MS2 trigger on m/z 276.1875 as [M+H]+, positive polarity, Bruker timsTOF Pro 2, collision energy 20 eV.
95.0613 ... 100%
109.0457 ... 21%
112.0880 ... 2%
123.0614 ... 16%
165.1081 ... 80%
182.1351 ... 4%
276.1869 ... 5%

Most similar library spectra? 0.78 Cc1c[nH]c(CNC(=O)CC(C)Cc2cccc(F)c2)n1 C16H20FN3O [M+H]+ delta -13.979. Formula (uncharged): C16H22FN3. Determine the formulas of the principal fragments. 165.1081 C11H14F+, 109.0457 C7H6F+, 95.0613 C5H7N2+. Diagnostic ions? 109.0457 = fluorobenzyl. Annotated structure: Cc1n[nH]cc1CNC(c1ccc(F)cc1)C(C)(C)C.
